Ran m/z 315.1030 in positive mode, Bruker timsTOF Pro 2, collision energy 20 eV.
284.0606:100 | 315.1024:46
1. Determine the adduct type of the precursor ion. [M+H]+
2. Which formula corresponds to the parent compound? C15H20Cl2N2O
3. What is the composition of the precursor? C15H21Cl2N2O+
4. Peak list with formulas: 284.0606 C14H16Cl2NO+
5. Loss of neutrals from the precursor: CH5N (methylamine) to 284.0606
6. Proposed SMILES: CNCC1CCCN1C(=O)CCc1cccc(Cl)c1Cl
